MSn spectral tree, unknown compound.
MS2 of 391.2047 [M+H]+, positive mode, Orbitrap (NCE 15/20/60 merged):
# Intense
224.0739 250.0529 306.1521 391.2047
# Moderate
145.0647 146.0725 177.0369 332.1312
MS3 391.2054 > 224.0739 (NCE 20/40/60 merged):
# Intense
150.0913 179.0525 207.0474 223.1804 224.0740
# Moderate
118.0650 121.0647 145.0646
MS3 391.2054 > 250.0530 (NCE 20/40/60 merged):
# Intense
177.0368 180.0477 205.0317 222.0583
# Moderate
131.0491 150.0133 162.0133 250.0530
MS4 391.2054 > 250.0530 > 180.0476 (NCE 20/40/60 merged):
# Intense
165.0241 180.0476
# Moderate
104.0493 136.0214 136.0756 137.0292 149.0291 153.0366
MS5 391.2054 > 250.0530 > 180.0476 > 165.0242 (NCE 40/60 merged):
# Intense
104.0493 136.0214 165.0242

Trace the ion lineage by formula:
C21H31N2O3S+ -(C10H17NO)-> C11H14NO2S+
C21H31N2O3S+ -(C9H19N)-> C12H12NO3S+ -(C3H2O2)-> C9H10NOS+ -(CH3)-> C8H7NOS+
formula: C21H30N2O3S
smiles: COc1ccccc1C1C(C(=O)NC(C)C)SCC(=O)N1C1CCCCC1
